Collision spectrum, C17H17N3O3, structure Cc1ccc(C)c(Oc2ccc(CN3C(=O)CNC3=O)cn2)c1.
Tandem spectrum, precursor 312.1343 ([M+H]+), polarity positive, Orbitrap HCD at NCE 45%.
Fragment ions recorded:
peaks = [(79.054,32,"C6H7+"),(95.049,9),(103.054,13,"C8H7+"),(105.070,91,"C8H9+"),(108.044,14,"C6H6NO+"),(123.055,34,"C6H7N2O+"),(141.066,100),(162.065,8,"C8H8N3O+"),(184.112,13,"C13H14N+"),(197.084,12,"C13H11NO+"),(208.072,17,"C9H10N3O3+"),(212.107,69,"C14H14NO+"),(255.113,34,"C15H15N2O2+"),(312.134,58,"C17H18N3O3+")]
